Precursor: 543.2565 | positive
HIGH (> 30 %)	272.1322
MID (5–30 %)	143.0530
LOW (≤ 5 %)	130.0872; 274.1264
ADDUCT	[2M+H]+
NEUTRAL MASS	271.1242
FORMULA	C13H21NO3S
FRAGMENTS	272.1322 C13H22NO3S+, 143.0530 C7H11OS+, 130.0872 C6H12NO2+
RDBE	4
SMILES	O=C(O)C1CCCCN1C(=O)CC1CCSCC1
INSTRUMENT	Bruker timsTOF Pro 2
COLLISION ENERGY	20 eV
CCS	219.5
